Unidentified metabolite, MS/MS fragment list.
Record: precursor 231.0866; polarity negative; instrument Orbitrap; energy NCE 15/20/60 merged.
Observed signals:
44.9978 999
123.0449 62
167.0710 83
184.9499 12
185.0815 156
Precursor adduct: [M+HCOO]-
Neutral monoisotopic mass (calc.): 186.0892
Can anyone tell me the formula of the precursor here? C10H15O6-
Annotate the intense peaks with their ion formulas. 185.0815 C9H13O4-, 167.0710 C9H11O3-, 123.0449 C7H7O2-, 44.9978 CHO2-
Can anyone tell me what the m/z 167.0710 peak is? C9H11O3-
Neutral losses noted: CH2O2 (formic acid from the adduct) to 185.0815
What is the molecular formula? C9H14O4
Unsaturation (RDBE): 3
Which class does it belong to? Furanones
Natural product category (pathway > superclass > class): Polyketides; Linear polyketides; Acetogenins
Which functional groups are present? lactone; alcohol
Structure, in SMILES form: CC(O)CC1=CC(C(C)O)OC1=O
Top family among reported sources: Trichocomaceae
